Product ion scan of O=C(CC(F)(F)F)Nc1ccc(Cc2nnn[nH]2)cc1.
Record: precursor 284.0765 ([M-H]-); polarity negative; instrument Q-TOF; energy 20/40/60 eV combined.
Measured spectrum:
	(108.990, 5) "C3F3O-"
	(145.041, 2)
	(146.073, 2)
	(157.041, 28)
	(172.052, 2)
	(189.047, 3)
	(200.057, 4) "C9H6N5O-"
	(221.052, 2)
	(229.059, 7)
	(236.064, 7)
	(241.059, 43)
	(256.071, 17)
	(264.070, 4) "C11H8F2N5O-"
	(284.076, 100) "C11H9F3N5O-"
